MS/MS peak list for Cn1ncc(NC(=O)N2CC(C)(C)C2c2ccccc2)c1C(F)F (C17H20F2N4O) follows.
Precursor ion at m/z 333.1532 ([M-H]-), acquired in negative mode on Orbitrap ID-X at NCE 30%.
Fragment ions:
abundant, over 30% at m/z 106.0413, 134.0363, 250.1234, 265.1471, 278.1186, 293.1422, 333.1547.
less abundant, 5 to 30% at m/z 238.0871, 238.1361, 263.0950, 277.1105, 285.1529.
